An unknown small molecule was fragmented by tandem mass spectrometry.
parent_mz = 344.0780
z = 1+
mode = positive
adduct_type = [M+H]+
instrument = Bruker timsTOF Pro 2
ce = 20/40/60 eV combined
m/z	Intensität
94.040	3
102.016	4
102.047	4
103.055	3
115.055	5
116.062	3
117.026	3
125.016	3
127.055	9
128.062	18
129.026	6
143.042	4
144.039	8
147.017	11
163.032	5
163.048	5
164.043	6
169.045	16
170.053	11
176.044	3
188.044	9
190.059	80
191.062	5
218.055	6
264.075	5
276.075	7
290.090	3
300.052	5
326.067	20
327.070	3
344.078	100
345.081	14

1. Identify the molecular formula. C15H13ClF3N3O
2. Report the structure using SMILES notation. FC(F)(F)c1ccnc(N2CCOC(c3cccc(Cl)c3)C2)n1
